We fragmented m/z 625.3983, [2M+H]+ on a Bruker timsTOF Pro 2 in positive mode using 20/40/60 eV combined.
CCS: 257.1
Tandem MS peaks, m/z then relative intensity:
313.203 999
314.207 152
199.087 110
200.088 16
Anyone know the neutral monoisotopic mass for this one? 312.1950. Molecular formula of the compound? C18H24N4O. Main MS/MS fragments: 313.203 C18H25N4O+; 199.087 C12H11N2O+. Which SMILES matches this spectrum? Cc1cc(C)n(-c2ccc(C(=O)N3CCNC(C)(C)C3)cc2)n1.
